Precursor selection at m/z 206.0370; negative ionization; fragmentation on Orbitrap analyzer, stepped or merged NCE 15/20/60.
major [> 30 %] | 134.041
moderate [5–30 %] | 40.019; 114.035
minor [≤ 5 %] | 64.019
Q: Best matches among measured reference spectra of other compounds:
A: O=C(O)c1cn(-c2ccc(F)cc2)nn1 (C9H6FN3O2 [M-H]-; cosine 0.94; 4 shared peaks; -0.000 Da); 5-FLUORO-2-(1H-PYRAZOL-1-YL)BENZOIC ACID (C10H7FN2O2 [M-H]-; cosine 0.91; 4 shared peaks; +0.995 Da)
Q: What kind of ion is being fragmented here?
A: [M-H]-
Q: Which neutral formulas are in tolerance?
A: C9H6FN3O2 (-0.6 ppm), C11H10ClNO (-3.9 ppm), C12H5N3O (+4.9 ppm); 4 CHNOPSFCl formulas within 5 ppm
Q: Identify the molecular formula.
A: C9H6FN3O2
Q: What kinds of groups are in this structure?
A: carboxylic acid; benzene ring; aryl fluoride
Q: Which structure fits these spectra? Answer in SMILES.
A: O=C(O)c1cnnn1-c1cccc(F)c1
